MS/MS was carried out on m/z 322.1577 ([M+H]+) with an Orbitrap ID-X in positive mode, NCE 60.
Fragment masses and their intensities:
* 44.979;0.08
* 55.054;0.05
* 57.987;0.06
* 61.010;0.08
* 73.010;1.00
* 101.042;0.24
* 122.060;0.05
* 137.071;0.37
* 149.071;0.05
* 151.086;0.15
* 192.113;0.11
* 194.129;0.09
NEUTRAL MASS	321.1511
PRECURSOR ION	C16H24N3O2S+
FRAGMENTS	137.071 C7H9N2O+; 101.042 C5H9S+; 73.010 C3H5S+
FORMULA	C16H23N3O2S
RDBE	7
GROUPS	amide, methoxy, aniline nitrogen, thioether, pyridine, piperazine
SMILES	O(C)c1cncc(N2CCN(C(=O)C3(SC)CCC3)CC2)c1
